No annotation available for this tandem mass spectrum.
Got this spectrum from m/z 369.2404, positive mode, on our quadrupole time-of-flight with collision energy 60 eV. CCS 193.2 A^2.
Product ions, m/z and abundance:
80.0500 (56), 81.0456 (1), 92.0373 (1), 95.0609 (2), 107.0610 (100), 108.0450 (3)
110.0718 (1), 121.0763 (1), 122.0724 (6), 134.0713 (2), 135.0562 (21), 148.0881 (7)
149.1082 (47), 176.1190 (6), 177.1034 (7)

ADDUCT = [M+H]+
NEUTRAL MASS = 368.2325
FRAGMENTS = 149.1082 C9H13N2+; 148.0881 C8H10N3+; 135.0562 C7H7N2O+; 107.0610 C6H7N2+; 80.0500 C5H6N+
FORMULA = C20H28N6O
RDBE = 10
SMILES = CCCn1ncc(C(=O)NC2CCCN(c3ccc(C)nn3)C2)c1C1CC1
